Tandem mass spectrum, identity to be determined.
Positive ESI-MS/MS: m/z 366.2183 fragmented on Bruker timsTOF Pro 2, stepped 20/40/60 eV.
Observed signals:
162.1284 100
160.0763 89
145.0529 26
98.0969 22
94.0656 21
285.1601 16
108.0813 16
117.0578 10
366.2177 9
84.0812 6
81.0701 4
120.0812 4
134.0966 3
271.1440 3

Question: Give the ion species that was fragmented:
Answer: [M+H]+
Question: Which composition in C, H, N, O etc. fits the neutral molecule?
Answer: C22H27N3O2
Question: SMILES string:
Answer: COc1ccc2[nH]cc(CC(=O)N3CCCCCC3c3cccn3C)c2c1
